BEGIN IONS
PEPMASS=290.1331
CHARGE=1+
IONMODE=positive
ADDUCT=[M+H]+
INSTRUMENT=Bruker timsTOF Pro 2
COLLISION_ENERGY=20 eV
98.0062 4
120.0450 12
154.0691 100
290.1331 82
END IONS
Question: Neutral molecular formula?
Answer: C15H19N3OS
Question: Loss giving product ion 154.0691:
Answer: C7H8N2O
Question: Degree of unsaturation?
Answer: 8
Question: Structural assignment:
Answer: Cc1ccc(C(=O)NCc2csc(C(C)(C)C)n2)cn1
